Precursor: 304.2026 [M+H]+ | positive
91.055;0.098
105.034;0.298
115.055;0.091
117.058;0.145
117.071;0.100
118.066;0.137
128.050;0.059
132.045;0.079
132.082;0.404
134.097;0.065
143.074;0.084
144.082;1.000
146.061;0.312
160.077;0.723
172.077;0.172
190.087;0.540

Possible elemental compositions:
C14H26FN3O3 (-1.6 ppm), C17H25N3O2 (+2.1 ppm), C12H25F4N3O (+6.4 ppm), C14H29N3O2S (-9.0 ppm), C12H23F2N7 (-9.8 ppm); 10 CHNOPSFCl formulas within 10 ppm
Neutral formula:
C17H25N3O2
Substructure-indicative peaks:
105.034 = benzoyl
Double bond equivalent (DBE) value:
7
Propose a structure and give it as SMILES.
CNC1CCCN(C(=O)c2ccccc2N2CCOCC2)C1
MS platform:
Bruker timsTOF Pro 2
Which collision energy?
40 eV
CCS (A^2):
166.2
